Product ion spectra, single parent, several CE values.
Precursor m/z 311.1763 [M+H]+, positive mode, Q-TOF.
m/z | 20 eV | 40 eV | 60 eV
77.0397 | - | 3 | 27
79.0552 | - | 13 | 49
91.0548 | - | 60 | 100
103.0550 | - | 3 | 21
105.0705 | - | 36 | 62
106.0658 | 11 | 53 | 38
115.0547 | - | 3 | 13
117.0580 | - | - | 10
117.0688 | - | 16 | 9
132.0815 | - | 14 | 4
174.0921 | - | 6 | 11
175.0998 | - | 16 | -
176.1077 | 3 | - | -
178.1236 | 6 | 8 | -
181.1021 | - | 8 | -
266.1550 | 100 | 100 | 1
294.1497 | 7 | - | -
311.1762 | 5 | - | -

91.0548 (C7H7+) becomes the base peak at high energy, while 266.1550 (C18H20NO+) holds that role at low energy.
Q: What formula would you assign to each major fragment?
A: 266.1550 C18H20NO+, 175.0998 C11H13NO+, 174.0921 C11H12NO+, 132.0815 C9H10N+, 117.0688 C9H9+, 117.0580 C8H7N+, 115.0547 C9H7+, 106.0658 C7H8N+
Q: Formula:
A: C19H22N2O2
Q: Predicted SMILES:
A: NC(C(=O)N1CCOC(Cc2ccccc2)C1)c1ccccc1
